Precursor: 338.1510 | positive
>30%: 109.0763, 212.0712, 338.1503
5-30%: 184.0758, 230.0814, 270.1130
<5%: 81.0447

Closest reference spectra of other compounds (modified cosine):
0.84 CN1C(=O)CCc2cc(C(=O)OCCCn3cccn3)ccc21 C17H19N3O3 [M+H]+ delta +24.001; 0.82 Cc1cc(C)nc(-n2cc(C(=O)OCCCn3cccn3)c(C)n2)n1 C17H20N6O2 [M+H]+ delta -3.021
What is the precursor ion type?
[M+H]+
Exact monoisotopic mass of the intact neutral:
337.1426
Possible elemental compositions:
C13H24ClF4NO2 (+1.6 ppm), C19H19N3O3 (+3.2 ppm), C9H20ClF4N7 (+9.6 ppm); 48 CHNOPSFCl formulas within 10 ppm
Neutral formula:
C19H19N3O3
Parent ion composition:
C19H20N3O3+
Structure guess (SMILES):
CC(Cn1cccn1)OC(=O)c1nc(-c2ccccc2)oc1C1CC1
Instrument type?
Bruker timsTOF Pro 2
Which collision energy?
20 eV
CCS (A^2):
180.6
